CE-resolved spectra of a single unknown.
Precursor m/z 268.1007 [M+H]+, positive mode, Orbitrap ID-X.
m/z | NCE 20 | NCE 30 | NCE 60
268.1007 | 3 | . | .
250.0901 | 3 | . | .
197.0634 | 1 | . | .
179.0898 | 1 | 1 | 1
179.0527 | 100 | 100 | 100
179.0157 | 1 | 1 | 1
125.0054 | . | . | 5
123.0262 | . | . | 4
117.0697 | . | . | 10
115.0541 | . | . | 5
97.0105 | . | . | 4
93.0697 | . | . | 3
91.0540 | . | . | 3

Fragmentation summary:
179.0527 C10H11OS+
What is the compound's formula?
C13H17NO3S
Assigned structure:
O=C(O)CCNC(=O)c1cc2c(s1)CCCCC2
